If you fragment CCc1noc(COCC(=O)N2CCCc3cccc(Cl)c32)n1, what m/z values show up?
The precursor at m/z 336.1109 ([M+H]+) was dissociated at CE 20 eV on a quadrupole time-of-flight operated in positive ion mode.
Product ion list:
83.061 18 C4H7N2+
111.056 4 C5H7N2O+
141.066 100 C6H9N2O2+
168.058 3 C9H11ClN+
169.061 73 C7H9N2O3+
180.058 25 C10H11ClN+
238.064 3 C12H13ClNO2+
336.111 23 C16H19ClN3O3+
